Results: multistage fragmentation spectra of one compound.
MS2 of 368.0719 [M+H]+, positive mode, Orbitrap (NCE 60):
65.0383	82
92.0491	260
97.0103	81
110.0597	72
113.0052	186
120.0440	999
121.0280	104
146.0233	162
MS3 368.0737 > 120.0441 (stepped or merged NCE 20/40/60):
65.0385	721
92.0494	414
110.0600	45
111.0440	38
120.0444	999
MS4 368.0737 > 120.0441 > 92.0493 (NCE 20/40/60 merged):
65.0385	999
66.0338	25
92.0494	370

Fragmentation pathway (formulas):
C15H18N3O4S2+ -(C8H12N2O3S2)-> C7H6NO+ -(CO)-> C6H6N+
FORMULA: C15H17N3O4S2
SMILES: CCNC(=O)c1ccc(NC(=O)Cc2ccc(S(N)(=O)=O)s2)cc1
